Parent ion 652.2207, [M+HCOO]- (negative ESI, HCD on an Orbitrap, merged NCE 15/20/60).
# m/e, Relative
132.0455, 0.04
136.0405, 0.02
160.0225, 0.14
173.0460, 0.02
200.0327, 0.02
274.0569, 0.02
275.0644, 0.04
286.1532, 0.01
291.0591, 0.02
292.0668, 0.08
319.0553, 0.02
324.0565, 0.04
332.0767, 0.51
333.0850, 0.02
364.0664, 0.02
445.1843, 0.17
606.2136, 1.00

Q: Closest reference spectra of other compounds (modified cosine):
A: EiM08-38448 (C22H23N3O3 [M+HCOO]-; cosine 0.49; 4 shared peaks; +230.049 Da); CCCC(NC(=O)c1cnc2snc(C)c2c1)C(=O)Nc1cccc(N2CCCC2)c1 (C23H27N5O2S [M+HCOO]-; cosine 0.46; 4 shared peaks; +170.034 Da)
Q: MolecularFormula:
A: C32H32F3N5O2S
Q: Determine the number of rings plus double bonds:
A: 18
Q: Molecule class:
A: Anilides
Q: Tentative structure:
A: CCN1CCN(Cc2ccc(NC(=O)c3ccc(C)c(NC(=O)c4cncc(-c5cccs5)c4)c3)cc2C(F)(F)F)CC1
Q: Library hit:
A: ALW-II-41-27
